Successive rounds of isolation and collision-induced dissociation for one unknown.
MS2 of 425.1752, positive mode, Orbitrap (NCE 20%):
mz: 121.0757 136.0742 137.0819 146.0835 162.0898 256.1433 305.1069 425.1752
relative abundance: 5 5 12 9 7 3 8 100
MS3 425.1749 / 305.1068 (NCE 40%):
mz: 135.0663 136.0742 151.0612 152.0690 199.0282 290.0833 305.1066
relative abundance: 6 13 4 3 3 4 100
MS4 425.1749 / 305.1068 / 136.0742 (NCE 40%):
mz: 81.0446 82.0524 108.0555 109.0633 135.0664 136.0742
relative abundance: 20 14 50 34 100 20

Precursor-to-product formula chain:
C21H25N6O2S+, minus C7H8N2 gives C14H17N4O2S+, minus C8H9O2S gives C6H8N4+
Determine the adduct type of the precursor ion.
[M+H]+
Formula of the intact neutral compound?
C21H24N6O2S
Annotated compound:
5-(4-ETHYLBENZENESULFONYL)-2-[4-(PYRIDIN-2-YL)PIPERAZIN-1-YL]PYRIMIDIN-4-AMINE
Canonical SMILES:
CCc1ccc(S(=O)(=O)c2cnc(N3CCN(c4ccccn4)CC3)nc2N)cc1
